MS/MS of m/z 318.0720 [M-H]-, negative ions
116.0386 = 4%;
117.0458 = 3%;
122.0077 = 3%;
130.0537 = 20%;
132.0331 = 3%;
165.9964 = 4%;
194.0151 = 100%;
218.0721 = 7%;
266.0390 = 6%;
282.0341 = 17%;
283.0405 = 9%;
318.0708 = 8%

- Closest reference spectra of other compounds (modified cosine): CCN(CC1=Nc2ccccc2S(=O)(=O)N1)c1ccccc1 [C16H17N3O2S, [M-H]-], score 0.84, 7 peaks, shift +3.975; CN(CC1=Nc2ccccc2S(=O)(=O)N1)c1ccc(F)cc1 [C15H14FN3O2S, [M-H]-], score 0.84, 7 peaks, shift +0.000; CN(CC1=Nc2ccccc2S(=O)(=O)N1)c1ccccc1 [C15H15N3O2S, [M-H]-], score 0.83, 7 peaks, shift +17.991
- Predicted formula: C15H14FN3O2S
- Elemental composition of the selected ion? C15H13FN3O2S-
- What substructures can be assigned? aniline nitrogen, sulfonamide, benzene ring, aryl fluoride
- Structure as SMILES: CN(CC1=Nc2ccccc2S(=O)(=O)N1)c1ccccc1F
- Instrument: Bruker timsTOF Pro 2
- Energy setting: 40 eV
- Collision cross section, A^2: 169.9
